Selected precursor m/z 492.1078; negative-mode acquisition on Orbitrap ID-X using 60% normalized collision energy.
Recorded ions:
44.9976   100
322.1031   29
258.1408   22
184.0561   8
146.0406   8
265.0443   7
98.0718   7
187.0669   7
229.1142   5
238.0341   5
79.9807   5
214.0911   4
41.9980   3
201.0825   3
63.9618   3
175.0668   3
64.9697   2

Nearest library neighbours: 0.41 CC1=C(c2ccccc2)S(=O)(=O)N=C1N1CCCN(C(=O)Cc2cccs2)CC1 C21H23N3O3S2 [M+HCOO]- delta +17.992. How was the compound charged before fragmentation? [M+HCOO]-. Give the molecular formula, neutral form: C21H22FN3O3S2. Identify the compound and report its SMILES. CC1=C(c2ccc(F)cc2)S(=O)(=O)N=C1N1CCCN(C(=O)Cc2ccsc2)CC1. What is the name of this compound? 1-{4-[5-(4-FLUOROPHENYL)-4-METHYL-1,1-DIOXIDO-3-ISOTHIAZOLYL]-1,4-DIAZEPAN-1-YL}-2-(3-THIENYL)ETHANONE.
